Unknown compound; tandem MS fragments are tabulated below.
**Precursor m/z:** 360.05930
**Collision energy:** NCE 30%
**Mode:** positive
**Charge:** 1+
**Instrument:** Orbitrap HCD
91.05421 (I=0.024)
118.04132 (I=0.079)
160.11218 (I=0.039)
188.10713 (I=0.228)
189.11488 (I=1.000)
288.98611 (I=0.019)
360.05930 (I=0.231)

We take [M+H]+, so the intact neutral weighs 360.05930 - 1.0073 = 359.0520 Da.
Allowing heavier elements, C18H18BrNO2 fits at -0.2 ppm (RDBE 10).
Fragment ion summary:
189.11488 C12H15NO+, loss of C6H4BrO
188.10713 C12H14NO+, loss of C6H5BrO
160.11218 C11H14N+, loss of C7H5BrO2
118.04132 C8H6O+, loss of C10H13BrNO
Give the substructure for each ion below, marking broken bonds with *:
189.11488 *Cc1ccc(C(=O)N2CCCC2)cc1
188.10713 *Cc1ccc(C(=O)N2CCCC2)cc1
118.04132 *Cc1ccc(C(*)=O)cc1
Pretty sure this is c1cc(C(=O)N2CCCC2)ccc1COc1ccc(Br)cc1 - formula checks out as C18H18BrNO2.
